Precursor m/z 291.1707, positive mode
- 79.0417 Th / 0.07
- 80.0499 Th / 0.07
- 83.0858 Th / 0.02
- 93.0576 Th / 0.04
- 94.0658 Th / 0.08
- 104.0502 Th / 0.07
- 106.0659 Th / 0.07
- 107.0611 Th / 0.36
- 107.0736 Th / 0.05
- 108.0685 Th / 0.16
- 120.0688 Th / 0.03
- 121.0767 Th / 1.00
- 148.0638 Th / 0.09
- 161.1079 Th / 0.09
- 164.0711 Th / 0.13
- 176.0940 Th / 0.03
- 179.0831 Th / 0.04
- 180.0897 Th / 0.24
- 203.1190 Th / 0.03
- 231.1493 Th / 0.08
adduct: [M+H]+
candidate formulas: C16H22N2O3 (+1.3 ppm), C14H27O4P (-4.4 ppm), C11H22F4N2O2 (+5.8 ppm), C14H19FN6 (-7.2 ppm), C16H25ClF2 (+7.4 ppm); 14 CHNOPSFCl formulas within 10 ppm
formula: C16H22N2O3
rdbe: 7
groups: ester, amide, methoxy, pyridine
smiles: C=C(C)CC(C)C(=O)NC(CC(=O)OC)c1ccncc1
instrument: Bruker timsTOF Pro 2
collision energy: 40 eV
ccs: 173.3
